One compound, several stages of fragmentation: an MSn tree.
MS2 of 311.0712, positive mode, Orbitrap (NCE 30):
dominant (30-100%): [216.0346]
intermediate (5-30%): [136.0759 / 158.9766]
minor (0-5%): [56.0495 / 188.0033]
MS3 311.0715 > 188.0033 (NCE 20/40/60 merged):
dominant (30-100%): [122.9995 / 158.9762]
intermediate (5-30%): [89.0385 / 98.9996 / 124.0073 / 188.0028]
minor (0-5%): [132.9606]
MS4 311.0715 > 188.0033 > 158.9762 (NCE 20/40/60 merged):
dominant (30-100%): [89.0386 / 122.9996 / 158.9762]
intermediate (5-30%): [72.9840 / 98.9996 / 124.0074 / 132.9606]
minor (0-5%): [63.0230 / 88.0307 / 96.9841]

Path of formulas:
C15H17Cl2N2O+ -(C7H9NO)-> C8H8Cl2N+ -(CH3N)-> C7H5Cl2+
1. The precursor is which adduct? [M+H]+
2. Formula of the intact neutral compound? C15H16Cl2N2O
3. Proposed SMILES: Clc1cccc(CNCCCOc2ccccn2)c1Cl
